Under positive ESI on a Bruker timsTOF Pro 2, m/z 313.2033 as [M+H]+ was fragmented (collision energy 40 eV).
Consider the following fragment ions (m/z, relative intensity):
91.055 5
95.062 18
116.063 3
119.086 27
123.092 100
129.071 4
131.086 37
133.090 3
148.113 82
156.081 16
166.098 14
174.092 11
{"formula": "C18H24N4O", "smiles": "N(C(=O)N1CCc2c(C)cccc2C1)C(C)Cc1cc(C)[nH]n1"}
